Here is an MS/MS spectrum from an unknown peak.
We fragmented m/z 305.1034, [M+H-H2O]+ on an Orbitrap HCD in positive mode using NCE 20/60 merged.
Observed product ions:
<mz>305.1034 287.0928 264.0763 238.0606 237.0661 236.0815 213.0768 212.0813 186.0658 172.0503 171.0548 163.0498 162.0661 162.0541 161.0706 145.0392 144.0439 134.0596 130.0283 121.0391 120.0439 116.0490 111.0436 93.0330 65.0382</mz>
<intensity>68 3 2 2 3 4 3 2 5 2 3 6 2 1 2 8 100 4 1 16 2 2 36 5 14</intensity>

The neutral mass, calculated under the [M+H-H2O]+ assumption, is 305.1034 + 17.0033 = 322.1067 Da.
Neutral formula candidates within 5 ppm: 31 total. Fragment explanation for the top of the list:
C17H14N4O3 +0.3 ppm, 100%
C13H18F3N2O2P +2.8 ppm, 78%
C14H15FN4O4 -3.2 ppm, 97%
C11H15N8O2P +3.5 ppm, 79%
C15H19N2O4P -4.8 ppm, 91%
C17H14N4O3 is favoured by the fragmentation data (+0.3 ppm; RDBE 13).
Taking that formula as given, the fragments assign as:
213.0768 C11H9N4O+, loss of C6H4O
186.0658 C10H8N3O+, loss of C7H5NO
93.0330 C6H5O+, loss of C11H8N4O
65.0382 C5H5+, loss of C12H8N4O2
Which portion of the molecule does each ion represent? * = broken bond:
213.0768 *Nc1nccc(Nc2ccccc2C(*)=O)n1
186.0658 *c1ccnc(Nc2cccc(O)c2)n1
93.0330 *c1cccc(O)c1
The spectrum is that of 4-anilinopyrimidine 8c, C17H14N4O3, SMILES O=C(O)c1ccccc1Nc1ccnc(Nc2cccc(O)c2)n1.
Isomers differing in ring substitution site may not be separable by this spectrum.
